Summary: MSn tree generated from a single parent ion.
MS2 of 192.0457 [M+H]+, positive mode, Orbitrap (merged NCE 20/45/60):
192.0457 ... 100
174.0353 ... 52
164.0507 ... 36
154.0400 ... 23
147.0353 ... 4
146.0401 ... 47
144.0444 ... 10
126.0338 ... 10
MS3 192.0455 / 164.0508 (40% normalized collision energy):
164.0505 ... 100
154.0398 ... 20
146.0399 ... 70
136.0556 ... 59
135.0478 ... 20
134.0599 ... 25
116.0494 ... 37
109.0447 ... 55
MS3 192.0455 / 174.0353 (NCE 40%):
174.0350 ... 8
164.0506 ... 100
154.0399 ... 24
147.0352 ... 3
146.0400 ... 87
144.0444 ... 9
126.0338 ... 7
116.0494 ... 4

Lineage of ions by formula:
C10H7FNO2+, minus CO gives C9H7FNO+
C10H7FNO2+, minus H2O gives C10H5FNO+
What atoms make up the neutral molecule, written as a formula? C10H6FNO2
Structure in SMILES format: O=C(O)c1cc(F)cc2cccnc12
